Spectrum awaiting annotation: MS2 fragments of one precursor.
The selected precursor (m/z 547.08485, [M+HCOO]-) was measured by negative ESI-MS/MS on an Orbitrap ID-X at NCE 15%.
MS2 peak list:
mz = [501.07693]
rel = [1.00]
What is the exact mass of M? 502.0864
Formula, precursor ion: C25H13F6N4O4-
Which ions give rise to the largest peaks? 501.07693 C24H11F6N4O2-
Formula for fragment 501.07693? C24H11F6N4O2-
Which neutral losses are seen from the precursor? CH2O2 (formic acid from the adduct) to 501.07693
Which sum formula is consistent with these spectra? C24H12F6N4O2
Equivalents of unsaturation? 18
Detected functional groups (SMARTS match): amide; nitrile; benzene ring; trifluoromethyl
What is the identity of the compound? DJ-V-159
Structure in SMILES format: N#Cc1ccc(NC(=O)c2cccc(C(=O)Nc3ccc(C#N)c(C(F)(F)F)c3)c2)cc1C(F)(F)F
